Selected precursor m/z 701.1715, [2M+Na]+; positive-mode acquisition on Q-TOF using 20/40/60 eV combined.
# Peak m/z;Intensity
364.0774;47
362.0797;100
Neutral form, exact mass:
339.0898
Which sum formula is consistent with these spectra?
C14H15ClFN5O2
